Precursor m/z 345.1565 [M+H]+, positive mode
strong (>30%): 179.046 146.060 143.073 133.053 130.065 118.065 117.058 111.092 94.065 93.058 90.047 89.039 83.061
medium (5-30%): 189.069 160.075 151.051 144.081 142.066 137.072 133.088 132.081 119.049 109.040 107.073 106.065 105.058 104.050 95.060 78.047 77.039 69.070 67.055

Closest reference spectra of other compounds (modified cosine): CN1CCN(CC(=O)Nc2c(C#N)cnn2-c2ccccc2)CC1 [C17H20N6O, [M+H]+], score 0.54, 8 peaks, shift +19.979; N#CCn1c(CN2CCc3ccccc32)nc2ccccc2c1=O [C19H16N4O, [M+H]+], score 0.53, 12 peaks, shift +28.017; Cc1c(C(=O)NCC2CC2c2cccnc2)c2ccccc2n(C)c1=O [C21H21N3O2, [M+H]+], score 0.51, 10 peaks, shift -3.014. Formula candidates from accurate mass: C14H21FN4O5 (-1.1 ppm), C17H20N4O4 (+2.2 ppm), C15H28ClF2O2P (+2.5 ppm), C12H20F4N4O3 (+6.0 ppm), C13H22FN6O2P (-9.8 ppm); 60 CHNOPSFCl formulas within 10 ppm. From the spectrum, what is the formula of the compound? C17H20N4O4. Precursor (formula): C17H21N4O4+. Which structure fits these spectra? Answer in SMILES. Cc1ccc([N+](=O)[O-])cc1NC(=O)CCc1nc(C2CCCC2)no1. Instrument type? Bruker timsTOF Pro 2. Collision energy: 60 eV. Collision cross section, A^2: 187.0.
